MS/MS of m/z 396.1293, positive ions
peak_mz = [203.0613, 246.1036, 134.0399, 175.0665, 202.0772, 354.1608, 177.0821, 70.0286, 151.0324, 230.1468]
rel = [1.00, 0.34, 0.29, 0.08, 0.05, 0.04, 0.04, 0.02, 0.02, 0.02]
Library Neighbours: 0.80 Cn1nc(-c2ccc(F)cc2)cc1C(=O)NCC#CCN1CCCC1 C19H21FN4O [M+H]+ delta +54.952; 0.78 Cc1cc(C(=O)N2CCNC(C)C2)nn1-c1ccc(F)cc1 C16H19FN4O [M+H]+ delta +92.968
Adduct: [M+H]+
Candidate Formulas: C22H22ClN3S (-0.7 ppm), C20H18FN5OS (+1.0 ppm), C13H24F3NO7S (-1.4 ppm), C11H18F5N5O5 (-2.0 ppm), C14H20F3N5O3S (-4.7 ppm); 72 CHNOPSFCl formulas within 5 ppm
Formula: C20H18FN5OS
Smiles: Cn1nc(-c2ccc(F)cc2)cc1C(=O)NCCn1ccc(-c2ccsc2)n1
Instrument: Orbitrap ID-X
Collision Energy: NCE 60
